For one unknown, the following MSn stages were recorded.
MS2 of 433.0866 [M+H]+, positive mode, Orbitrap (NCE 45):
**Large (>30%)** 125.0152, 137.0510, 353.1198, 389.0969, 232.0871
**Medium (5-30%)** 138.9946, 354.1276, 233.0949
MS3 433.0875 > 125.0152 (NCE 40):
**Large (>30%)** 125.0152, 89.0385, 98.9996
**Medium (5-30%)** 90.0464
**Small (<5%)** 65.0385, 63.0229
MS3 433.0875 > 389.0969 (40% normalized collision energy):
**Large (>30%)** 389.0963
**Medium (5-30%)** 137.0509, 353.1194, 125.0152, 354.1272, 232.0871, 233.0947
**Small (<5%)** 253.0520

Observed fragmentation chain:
C23H15ClFN4O2+ -(C16H9FN4O2)-> C7H6Cl+
C23H15ClFN4O2+ -(CO2)-> C22H15ClFN4+
formula: C23H14ClFN4O2
smiles: n1c(-c2cccc(F)c2)nn2c(=O)n(CC(=O)c3cccc(Cl)c3)c3ccccc3c12
